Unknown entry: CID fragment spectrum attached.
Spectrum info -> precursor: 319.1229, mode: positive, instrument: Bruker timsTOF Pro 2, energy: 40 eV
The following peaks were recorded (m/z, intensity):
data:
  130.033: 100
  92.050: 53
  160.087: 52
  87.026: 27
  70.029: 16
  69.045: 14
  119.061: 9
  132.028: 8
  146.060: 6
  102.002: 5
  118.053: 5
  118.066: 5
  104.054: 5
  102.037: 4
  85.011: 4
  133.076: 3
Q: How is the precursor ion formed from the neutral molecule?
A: [M+H]+
Q: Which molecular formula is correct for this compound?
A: C15H18N4O2S
Q: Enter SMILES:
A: CC1NC(C(=O)N2CCSCC2)=NN(c2ccccc2)C1=O
